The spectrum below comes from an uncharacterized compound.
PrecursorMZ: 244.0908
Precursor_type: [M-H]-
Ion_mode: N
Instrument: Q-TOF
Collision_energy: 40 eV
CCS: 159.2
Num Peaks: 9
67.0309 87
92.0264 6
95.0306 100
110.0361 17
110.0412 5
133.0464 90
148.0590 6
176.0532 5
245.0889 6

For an [M-H]- ion, the uncharged species has mass 244.0908 + 1.0073 = 245.0981 Da.
Of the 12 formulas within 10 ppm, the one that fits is C13H12FN3O (+6.7 ppm, RDBE 9).
With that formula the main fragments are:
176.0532 C10H7FNO-, loss of C3H4N2
148.0590 C9H7FN-, loss of C4H4N2O
133.0464 C9H6F-, loss of C4H5N3O
110.0361 C4H4N3O-, loss of C9H7F
95.0306 C6H4F-, loss of C7H7N3O
Possible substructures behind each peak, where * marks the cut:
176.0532 *C(=O)NC1CCc2cc(F)ccc21
148.0590 *NC1CCc2cc(F)ccc21
133.0464 *C1CCc2cc(F)ccc21
110.0361 *NC(=O)c1cc[nH]n1
Compound: N-(5-fluoro-2,3-dihydro-1H-inden-1-yl)-1H-pyrazole-3-carboxamide. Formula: C13H12FN3O. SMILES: O=C(NC1CCc2cc(F)ccc21)c1cc[nH]n1.
